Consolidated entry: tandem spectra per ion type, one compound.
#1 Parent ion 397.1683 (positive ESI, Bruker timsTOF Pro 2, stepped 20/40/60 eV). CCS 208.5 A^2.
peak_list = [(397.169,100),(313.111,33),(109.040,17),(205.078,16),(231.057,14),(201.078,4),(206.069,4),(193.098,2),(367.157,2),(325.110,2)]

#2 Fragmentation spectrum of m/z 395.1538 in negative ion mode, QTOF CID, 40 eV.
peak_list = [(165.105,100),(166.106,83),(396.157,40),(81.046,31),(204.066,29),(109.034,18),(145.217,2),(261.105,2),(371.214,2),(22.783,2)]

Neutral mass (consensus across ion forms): 396.1610 from 397.1683 as [M+H]+, 396.1611 from 395.1538 as [M-H]-
Composition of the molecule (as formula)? C21H21FN4O3. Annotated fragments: from the [M-H]- precursor, 81.046 C4H5N2-. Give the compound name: N-[6-(4-fluorophenoxy)pyridin-3-yl]-5-methyl-1-(oxan-4-yl)-1H-pyrazole-4-carboxamide. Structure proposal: Cc1c(C(=O)Nc2ccc(Oc3ccc(F)cc3)nc2)cnn1C1CCOCC1.
